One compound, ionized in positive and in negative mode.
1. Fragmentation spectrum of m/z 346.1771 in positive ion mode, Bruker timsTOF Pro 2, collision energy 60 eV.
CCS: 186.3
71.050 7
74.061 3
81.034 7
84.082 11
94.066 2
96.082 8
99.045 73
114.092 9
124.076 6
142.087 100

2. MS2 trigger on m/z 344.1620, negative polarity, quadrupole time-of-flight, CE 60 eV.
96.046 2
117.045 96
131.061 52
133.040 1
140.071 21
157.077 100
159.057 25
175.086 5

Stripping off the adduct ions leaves 345.1698 from 346.1771 as [M+H]+; 345.1693 from 344.1620 as [M-H]-.
Formula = C18H23N3O4
Fragments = from the [M+H]+ precursor, 142.087 C7H12NO2+; 114.092 C6H12NO+; 99.045 C5H7O2+; 96.082 C6H10N+; 84.082 C5H10N+
Smiles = CC1(C)C(=O)Nc2ccccc2N1C(=O)CN1CCCC(C(=O)O)C1
